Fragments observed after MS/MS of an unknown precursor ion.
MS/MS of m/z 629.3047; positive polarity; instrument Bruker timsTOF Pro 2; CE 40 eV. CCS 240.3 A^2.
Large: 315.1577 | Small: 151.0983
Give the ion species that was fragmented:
[2M+H]+
Which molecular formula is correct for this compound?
C15H18N6O2
Proposed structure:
Cc1oc(NC(=O)CN2CCn3c(C)nnc3C2)c(C#N)c1C
